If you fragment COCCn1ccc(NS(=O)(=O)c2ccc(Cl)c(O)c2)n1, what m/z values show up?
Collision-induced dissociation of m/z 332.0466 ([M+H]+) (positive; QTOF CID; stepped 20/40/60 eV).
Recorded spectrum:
81.045;39 "C4H5N2+"
83.048;101
96.056;350 "C4H6N3+"
108.056;131 "C5H6N3+"
140.082;59 "C6H10N3O+"
141.090;177
300.021;58 "C11H11ClN3O3S+"
332.047;999 "C12H15ClN3O4S+"
